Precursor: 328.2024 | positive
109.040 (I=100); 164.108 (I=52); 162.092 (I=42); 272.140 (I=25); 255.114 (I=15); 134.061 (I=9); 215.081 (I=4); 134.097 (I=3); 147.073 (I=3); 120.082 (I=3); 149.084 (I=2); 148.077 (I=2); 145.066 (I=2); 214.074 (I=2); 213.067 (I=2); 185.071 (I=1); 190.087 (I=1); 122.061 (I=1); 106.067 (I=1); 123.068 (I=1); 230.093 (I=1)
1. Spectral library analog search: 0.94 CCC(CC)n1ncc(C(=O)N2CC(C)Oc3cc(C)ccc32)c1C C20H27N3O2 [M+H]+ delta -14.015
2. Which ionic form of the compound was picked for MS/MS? [M+H]+
3. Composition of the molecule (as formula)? C19H25N3O2
4. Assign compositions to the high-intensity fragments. 272.140 C15H18N3O2+, 255.114 C15H15N2O2+, 164.108 C10H14NO+, 162.092 C10H12NO+, 109.040 C5H5N2O+
5. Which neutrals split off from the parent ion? C4H8 (butene) to 272.140
6. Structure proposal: Cc1ccc2c(c1)OC(C)CN2C(=O)c1cn(C(C)(C)C)nc1C
7. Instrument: Bruker timsTOF Pro 2
8. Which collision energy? 40 eV
9. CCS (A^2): 181.9
